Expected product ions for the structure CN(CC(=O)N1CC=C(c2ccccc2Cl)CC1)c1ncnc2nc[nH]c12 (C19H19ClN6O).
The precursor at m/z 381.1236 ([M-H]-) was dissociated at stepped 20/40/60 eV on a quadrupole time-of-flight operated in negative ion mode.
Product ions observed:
117.0204, 17%
118.0281, 39%
133.0453, 11%
144.0316, 3%
145.0394, 13%
146.0467, 7%
148.0627, 10%
160.0631, 69%
173.0344, 41%
188.0581, 72%
381.1239, 100%
CCS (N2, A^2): 201.0
